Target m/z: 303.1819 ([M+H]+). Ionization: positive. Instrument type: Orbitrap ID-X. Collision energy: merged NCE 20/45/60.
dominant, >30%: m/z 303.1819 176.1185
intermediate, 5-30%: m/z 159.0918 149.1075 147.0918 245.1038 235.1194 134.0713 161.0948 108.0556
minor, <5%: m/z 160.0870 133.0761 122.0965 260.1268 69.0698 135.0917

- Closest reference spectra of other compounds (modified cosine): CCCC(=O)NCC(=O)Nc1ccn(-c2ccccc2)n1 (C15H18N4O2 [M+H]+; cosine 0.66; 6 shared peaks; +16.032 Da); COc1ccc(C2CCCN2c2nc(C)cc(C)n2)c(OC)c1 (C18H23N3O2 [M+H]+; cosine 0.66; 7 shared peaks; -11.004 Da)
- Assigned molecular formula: C16H22N4O2
- Biosynthetic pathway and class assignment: Alkaloids / Histidine alkaloids
- Suggested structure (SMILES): C=CC(C)(C)c1[nH]cnc1C=C1NC(=O)C(C(C)C)NC1=O
- Identify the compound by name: Aurantiamine
- Reference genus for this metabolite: Penicillium
